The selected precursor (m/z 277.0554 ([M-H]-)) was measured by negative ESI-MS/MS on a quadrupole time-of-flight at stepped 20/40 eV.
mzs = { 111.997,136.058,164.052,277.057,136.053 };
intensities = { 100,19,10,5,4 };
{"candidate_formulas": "C14H12ClFN2O (+1.6 ppm), C10H13F2N2O3P (-1.8 ppm), C7H14N6O2S2 (+2.6 ppm), C17H11ClN2 (+5.8 ppm), C9H12ClF5N2 (+6.3 ppm); 44 CHNOPSFCl formulas within 10 ppm", "formula": "C14H12ClFN2O", "fragments": "164.052 C9H7FNO-, 136.058 C8H7FN-", "smiles": "Cc1cc(CNC(=O)c2ccncc2Cl)ccc1F"}
